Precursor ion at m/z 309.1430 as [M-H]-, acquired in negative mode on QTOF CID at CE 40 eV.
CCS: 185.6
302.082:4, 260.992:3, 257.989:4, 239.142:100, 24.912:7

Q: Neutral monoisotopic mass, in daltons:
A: 310.1504
Q: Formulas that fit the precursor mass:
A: C13H21F3N2O3 (-0.5 ppm), C14H25F2O3P (-2.1 ppm), C13H27ClN2O2S (+6.8 ppm), C9H17F3N8O (+8.2 ppm), C11H23FN4O3S (+9.0 ppm); 29 CHNOPSFCl formulas within 10 ppm
Q: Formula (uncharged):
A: C13H21F3N2O3
Q: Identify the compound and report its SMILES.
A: CC(C)C(NC(=O)C1CCCCC(=O)N1)C(O)C(F)(F)F
